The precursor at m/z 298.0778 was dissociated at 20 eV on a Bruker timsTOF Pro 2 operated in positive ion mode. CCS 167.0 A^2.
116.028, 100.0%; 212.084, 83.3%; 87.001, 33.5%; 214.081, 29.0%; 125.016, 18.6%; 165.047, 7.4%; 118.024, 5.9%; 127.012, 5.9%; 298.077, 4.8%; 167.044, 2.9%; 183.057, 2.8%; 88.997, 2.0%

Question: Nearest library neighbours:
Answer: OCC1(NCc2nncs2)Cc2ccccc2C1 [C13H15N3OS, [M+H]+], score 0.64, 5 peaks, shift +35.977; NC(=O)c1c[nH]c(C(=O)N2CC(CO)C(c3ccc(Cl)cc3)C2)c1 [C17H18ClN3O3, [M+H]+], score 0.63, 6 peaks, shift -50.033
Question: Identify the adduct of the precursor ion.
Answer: [M+H]+
Question: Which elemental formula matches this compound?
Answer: C13H16ClN3OS
Question: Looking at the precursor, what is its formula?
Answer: C13H17ClN3OS+
Question: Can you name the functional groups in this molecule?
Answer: alcohol, secondary amine, benzene ring, aryl chloride
Question: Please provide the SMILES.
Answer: CC(CO)(Cc1ccc(Cl)cc1)NCc1nncs1
